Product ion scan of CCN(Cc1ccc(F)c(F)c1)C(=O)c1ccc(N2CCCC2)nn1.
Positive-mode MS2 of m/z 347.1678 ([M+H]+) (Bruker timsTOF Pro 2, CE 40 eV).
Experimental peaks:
Big peaks [30-100%]: m/z 127.036 [C7H5F2+] 176.082 [C9H10N3O+]
Mid-size peaks [5-30%]: m/z 120.081 131.060 [C8H7N2+] 148.077 150.103 [C8H12N3+] 276.131 347.168 [C18H21F2N4O+]
Small peaks [0-5%]: m/z 70.065 [C4H8N+] 81.044 [C4H5N2+] 121.080 149.086 219.125 [C11H15N4O+]
Collision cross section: 183.9
